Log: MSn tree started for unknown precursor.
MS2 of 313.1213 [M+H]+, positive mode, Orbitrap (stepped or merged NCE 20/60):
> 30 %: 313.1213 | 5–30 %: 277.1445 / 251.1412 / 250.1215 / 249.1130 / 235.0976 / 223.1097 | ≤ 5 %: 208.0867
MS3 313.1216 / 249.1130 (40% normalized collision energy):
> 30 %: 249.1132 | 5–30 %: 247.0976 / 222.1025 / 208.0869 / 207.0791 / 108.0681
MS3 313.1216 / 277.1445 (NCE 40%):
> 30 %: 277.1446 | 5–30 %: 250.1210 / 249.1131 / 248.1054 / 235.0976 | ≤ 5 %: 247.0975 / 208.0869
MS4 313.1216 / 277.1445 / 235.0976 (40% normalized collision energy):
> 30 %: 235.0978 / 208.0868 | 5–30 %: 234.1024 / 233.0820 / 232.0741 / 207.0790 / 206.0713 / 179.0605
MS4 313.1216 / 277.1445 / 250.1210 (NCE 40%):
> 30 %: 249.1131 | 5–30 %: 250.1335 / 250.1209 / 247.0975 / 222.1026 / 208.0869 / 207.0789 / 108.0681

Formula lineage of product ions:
C17H18ClN4+, minus C2H5Cl gives C15H13N4+
C17H18ClN4+, minus ClH gives C17H17N4+, minus C3H6 gives C14H11N4+
C17H18ClN4+, minus ClH gives C17H17N4+, minus C2H3 gives C15H14N4+
Give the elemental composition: C17H17ClN4
Structure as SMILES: Cc1cc(N2CCCC2)n2ncc(-c3ccccc3Cl)c2n1
